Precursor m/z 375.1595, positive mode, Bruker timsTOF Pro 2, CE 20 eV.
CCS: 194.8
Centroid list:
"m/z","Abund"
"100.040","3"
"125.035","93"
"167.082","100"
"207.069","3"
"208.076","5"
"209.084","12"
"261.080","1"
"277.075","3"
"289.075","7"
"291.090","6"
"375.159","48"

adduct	[M+H]+
formula	C19H23ClN4O2
groups	amide; aniline nitrogen; benzene ring; aryl chloride
smiles	CC(C)c1noc(CCC(=O)N2CCN(C3CC3)c3ccc(Cl)cc32)n1
